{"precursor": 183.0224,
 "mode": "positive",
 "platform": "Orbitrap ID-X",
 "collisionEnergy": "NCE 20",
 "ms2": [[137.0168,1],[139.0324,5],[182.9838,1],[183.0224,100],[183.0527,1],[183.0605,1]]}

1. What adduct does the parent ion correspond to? [M+H]+
2. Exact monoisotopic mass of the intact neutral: 182.0150
3. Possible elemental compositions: C7H6N2O2S (+0.7 ppm), C7H3F5 (-2.0 ppm), C6H8ClFO3 (+2.9 ppm), C5H8FO4P (+3.8 ppm)
4. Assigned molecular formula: C7H6N2O2S
5. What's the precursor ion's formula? C7H7N2O2S+
6. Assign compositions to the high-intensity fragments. 139.0324 C6H7N2S+
7. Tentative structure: Cc1c(C(=O)O)sc2nccn12
